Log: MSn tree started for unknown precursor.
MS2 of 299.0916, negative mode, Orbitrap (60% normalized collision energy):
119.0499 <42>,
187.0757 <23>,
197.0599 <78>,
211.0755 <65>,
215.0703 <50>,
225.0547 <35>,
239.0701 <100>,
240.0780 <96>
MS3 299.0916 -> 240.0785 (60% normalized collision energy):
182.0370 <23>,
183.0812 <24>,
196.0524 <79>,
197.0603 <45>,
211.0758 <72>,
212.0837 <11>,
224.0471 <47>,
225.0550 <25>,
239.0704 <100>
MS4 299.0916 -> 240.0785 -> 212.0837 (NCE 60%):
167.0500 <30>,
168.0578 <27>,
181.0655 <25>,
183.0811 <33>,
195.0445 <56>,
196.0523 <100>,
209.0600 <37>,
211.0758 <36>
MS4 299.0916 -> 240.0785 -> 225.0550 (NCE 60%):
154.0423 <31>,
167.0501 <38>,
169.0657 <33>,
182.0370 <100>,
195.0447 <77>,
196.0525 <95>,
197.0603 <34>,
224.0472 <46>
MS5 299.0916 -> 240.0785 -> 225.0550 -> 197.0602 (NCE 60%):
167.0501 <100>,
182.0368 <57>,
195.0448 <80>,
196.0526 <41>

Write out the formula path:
C17H15O5- -(C2H3O2)-> C15H12O3- -(CO)-> C14H12O2-
C17H15O5- -(C2H3O2)-> C15H12O3- -(CH3)-> C14H9O3- -(CO)-> C13H9O2-
What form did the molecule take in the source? [M-H]-
Which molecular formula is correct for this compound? C17H16O5
Assigned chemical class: Depsides and depsidones
Please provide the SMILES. Cc1cc(O)c(C)c2c1Oc1c(C)c(O)cc(C)c1C(=O)O2
